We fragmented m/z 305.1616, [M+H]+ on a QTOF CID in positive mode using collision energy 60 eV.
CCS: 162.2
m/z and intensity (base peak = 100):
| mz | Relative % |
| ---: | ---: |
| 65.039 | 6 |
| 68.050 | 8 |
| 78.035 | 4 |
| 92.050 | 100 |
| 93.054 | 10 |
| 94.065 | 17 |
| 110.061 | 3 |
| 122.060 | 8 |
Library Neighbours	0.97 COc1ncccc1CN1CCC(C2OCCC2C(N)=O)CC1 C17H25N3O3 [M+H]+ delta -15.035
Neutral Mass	304.1535
Candidate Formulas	C15H20N4O3 (+2.6 ppm), C15H28O2S2 (+4.1 ppm), C9H21N8O2P (+6.0 ppm), C12H24N4O3S (-8.5 ppm); 20 CHNOPSFCl formulas within 10 ppm
Formula	C15H20N4O3
Fragments	122.060 C7H8NO+, 94.065 C6H8N+, 92.050 C6H6N+, 78.035 C5H4N+, 68.050 C4H6N+
Smiles	c1(C)noc(C)c1CN(C)C(=O)NCc1cccnc1OC
Name	3-[(3,5-dimethyl-1,2-oxazol-4-yl)methyl]-1-[(2-methoxypyridin-3-yl)methyl]-3-methylurea
